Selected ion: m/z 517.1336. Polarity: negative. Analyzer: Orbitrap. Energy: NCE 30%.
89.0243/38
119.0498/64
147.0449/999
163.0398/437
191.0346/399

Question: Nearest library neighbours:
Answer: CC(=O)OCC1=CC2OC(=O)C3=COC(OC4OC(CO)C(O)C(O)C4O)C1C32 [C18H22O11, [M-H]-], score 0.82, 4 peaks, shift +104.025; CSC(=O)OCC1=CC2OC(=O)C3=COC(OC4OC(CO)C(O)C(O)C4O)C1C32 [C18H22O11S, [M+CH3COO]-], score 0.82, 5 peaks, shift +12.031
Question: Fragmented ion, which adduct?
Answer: [M-H]-
Question: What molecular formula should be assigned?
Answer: C25H26O12
Question: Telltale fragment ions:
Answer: 163.0398 = coumarate
Question: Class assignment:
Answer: Phenylpropanoids and polyketides > Cinnamic acids and derivatives
Question: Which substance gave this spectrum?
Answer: 10-O-Coumaroyl-10-O-deacetylasperuloside
Question: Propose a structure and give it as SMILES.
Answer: O=C(C=Cc1ccc(O)cc1)OCC1=CC2OC(=O)C3=COC(OC4OC(CO)C(O)C(O)C4O)C1C32
Question: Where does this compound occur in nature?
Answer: Daphniphyllum himalense, Daphniphyllum himalaense, Daphniphyllum angustifolium
